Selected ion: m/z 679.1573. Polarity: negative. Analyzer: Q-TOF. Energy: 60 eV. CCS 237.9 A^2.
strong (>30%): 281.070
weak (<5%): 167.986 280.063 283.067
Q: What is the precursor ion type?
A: [2M-H]-
Q: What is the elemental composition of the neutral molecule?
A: C15H17ClN2O5
Q: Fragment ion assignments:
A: 281.070 C13H14ClN2O3-; 167.986 C7H3ClNO2-
Q: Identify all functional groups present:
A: carboxylic acid, amide, lactam, benzene ring, aryl chloride
Q: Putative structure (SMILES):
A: O=C(O)COc1ccc(NC(=O)CN2CCCCC2=O)cc1Cl
